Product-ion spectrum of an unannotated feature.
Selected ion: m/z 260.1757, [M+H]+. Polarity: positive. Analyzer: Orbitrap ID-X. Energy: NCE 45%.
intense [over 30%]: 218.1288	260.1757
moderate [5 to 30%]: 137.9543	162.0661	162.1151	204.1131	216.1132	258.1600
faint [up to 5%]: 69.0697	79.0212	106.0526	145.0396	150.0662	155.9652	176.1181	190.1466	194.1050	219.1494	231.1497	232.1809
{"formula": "C15H21N3O", "smiles": "CC1CN(C(=O)c2ccnc(N3CCC(C)C3)c2)C1"}
